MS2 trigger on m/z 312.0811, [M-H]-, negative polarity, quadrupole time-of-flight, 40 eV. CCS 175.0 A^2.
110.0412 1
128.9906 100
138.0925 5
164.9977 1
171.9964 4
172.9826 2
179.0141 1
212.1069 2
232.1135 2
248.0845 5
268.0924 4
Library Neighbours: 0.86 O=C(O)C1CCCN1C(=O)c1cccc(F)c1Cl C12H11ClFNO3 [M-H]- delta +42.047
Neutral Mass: 313.0881
Formula: C15H17ClFNO3
Smiles: O=C(O)CC1CCCN(C(=O)c2cc(F)cc(Cl)c2)CC1
